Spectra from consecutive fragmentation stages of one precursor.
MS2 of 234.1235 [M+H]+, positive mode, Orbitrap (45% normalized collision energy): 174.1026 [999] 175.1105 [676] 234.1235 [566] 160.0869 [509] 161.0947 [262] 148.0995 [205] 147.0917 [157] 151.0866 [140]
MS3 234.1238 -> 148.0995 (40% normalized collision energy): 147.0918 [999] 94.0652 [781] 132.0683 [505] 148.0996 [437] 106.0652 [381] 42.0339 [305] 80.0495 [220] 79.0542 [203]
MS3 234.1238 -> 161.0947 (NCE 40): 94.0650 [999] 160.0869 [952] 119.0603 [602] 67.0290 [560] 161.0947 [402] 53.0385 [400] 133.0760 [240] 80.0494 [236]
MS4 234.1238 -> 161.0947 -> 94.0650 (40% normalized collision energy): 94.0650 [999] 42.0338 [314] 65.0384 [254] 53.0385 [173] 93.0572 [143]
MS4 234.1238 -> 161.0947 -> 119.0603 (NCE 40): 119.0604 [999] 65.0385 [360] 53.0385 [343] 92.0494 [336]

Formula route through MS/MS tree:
C12H16N3O2+ -(C3H5O2)-> C9H11N3+ -(C2H4N)-> C7H7N2+
formula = C12H15N3O2
smiles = Cc1c(CCC(=O)O)c(C)nc2cc(C)nn12
